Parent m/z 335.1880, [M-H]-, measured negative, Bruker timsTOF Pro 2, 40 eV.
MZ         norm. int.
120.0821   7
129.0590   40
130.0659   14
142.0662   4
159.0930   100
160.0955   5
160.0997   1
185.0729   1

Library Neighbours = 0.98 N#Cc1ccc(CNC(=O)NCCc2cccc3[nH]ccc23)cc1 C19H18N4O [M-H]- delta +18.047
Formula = C20H24N4O
Fragments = 159.0930 C10H11N2-, 129.0590 C9H7N-, 120.0821 C8H10N-
Groups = urea, benzene ring, pyridine, indole
Smiles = CC(C)(CNC(=O)NCCc1cccc2[nH]ccc12)c1ccncc1
